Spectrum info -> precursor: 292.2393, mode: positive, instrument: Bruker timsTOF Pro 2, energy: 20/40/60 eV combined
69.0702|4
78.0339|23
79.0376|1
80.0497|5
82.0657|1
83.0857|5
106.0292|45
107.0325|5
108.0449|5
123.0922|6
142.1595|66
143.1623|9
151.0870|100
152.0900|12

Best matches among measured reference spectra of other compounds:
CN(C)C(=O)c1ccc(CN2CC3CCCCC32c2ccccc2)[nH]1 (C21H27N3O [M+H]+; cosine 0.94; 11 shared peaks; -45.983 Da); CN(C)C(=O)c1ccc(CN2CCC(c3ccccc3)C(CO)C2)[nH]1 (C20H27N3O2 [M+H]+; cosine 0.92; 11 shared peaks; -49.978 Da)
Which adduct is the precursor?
[M+H]+
Mass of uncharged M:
291.2311
Empirical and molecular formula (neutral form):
C17H29N3O
What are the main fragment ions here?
151.0870 C8H11N2O+, 142.1595 C9H20N+, 106.0292 C6H4NO+
Anyone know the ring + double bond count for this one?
5
SMILES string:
CCC(C)(C)C1CCCN1Cc1ccc(C(=O)N(C)C)[nH]1
